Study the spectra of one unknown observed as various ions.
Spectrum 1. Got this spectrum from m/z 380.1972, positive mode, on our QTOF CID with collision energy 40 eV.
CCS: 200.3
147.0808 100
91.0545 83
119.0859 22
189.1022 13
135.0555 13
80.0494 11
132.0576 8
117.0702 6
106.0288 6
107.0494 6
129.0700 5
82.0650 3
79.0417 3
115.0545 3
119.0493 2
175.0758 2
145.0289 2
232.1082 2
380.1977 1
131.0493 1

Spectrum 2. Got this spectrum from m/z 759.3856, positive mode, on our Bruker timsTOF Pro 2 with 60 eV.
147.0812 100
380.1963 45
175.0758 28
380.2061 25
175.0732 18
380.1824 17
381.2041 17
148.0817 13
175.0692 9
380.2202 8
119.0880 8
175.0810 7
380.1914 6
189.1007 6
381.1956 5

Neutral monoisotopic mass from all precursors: 379.1899 from 380.1972 as [M+H]+; 379.1892 from 759.3856 as [2M+H]+.
1. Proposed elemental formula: C22H25N3O3
2. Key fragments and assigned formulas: from the [M+H]+ precursor, 189.1022 C11H13N2O+, 147.0808 C10H11O+, 135.0555 C7H7N2O+, 119.0859 C9H11+, 91.0545 C7H7+
3. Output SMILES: COc1ccccc1C1(C(=O)NC2CCN(C(=O)c3ccncc3)CC2)CC1
